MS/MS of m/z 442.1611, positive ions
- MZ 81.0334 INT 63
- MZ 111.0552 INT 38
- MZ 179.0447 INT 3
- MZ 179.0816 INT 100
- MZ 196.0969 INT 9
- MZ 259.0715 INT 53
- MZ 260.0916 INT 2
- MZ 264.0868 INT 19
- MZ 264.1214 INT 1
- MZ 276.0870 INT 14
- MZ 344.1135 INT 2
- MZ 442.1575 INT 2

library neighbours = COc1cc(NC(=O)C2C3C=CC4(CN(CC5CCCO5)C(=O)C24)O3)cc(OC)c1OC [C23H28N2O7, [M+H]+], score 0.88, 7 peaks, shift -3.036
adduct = [M+H]+
candidate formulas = C22H23N3O7 (+0.5 ppm), C15H28F5N3O2S2 (-1.1 ppm), C14H27N5O9S (+2.0 ppm), C18H30F2NO5PS (-2.8 ppm), C12H30ClFN5O7P (-3.9 ppm); 105 CHNOPSFCl formulas within 5 ppm
formula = C22H23N3O7
groups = amide; lactam; methoxy; benzene ring
smiles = COc1cc(NC(=O)C2C3C=CC4(CN(c5cc(C)on5)C(=O)C24)O3)cc(OC)c1OC
instrument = Orbitrap ID-X
collision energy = 15% (normalized)
